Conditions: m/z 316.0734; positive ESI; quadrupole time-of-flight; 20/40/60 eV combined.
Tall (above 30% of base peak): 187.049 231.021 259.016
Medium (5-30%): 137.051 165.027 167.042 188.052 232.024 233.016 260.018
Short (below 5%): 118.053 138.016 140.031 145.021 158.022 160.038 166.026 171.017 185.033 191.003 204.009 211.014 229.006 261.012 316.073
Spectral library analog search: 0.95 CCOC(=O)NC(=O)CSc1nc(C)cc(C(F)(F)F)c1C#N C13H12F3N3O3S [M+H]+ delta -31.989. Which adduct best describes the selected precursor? [M+H]+. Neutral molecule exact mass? 315.0653. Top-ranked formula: C13H12F3N3OS. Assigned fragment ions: 259.016 C10H6F3N2OS+, 231.021 C9H6F3N2S+, 187.049 C8H6F3N2+. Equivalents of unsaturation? 8. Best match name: 2-{[3-cyano-6-methyl-4-(trifluoromethyl)pyridin-2-yl]sulfanyl}-N-cyclopropylacetamide. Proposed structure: Cc1cc(C(F)(F)F)c(C#N)c(SCC(=O)NC2CC2)n1.
